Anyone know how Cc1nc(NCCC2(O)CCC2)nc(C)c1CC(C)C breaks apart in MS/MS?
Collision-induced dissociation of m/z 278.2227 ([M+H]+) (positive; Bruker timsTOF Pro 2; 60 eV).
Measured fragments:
moderate (5-30%): 122.0847 [C7H10N2+], 121.0769 [C7H9N2+], 94.0659 [C6H8N+], 192.1507 [C11H18N3+], 137.0958, 148.0876 [C8H10N3+], 107.0610 [C6H7N2+]
intense (above 30% of base peak): 149.0955
